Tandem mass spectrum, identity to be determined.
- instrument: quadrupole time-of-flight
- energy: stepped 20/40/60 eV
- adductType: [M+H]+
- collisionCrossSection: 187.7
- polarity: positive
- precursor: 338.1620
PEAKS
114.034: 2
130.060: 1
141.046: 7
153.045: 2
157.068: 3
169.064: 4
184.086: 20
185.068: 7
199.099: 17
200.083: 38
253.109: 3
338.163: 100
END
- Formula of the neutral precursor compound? C18H19N5O2
- Annotated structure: CCN1CC(c2nc(-c3cc(NC)nc4ccccc34)no2)CC1=O
